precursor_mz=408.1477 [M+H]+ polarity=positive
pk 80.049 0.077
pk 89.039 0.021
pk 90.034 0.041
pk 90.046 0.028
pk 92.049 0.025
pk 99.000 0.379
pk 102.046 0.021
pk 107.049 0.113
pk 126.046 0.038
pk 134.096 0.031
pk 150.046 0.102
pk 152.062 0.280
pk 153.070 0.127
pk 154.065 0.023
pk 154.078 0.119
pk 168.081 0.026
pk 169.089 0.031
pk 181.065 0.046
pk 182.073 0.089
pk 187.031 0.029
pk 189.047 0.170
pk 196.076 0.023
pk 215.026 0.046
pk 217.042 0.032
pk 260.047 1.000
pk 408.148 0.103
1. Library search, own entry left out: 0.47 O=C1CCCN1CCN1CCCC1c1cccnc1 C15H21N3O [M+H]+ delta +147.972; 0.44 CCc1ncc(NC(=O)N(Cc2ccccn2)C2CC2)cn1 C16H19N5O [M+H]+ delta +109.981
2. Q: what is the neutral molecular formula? C23H22ClN3O2
3. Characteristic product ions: 107.049 = hydroxybenzyl
4. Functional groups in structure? amide, tertiary amine, benzene ring, pyridine, pyrrolidine, aryl chloride
5. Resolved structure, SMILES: c1cc(Oc2ccc(CN3CCCC3c3cccnc3)cc2)c(Cl)cc1C(N)=O
6. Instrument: Orbitrap ID-X, MSn scans merged into one pseudo-MS2
7. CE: merged NCE 20/30/40/60
